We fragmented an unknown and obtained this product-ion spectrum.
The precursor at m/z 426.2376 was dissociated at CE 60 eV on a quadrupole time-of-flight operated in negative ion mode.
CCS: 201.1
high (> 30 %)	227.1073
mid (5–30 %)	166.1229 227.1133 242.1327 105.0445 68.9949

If [M-H]- is correct, the neutral compound is 426.2376 + 1.0073 = 427.2449 Da.
69 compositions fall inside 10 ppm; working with C22H32F3N3O2 (+0.5 ppm; RDBE 7).
Consistent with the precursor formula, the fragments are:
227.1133 C12H15F2NO-, loss of C10H16FN2O
166.1229 C10H16NO-, loss of C12H15F3N2O
105.0445 C6H5N2-, loss of C16H26F3NO2
68.9949 CF3-, loss of C21H31N3O2
Formula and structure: C22H32F3N3O2; Cn1ccc(C(NC(=O)C2CCC(NC(=O)CC3CCCCC3)CC2)C(F)(F)F)c1
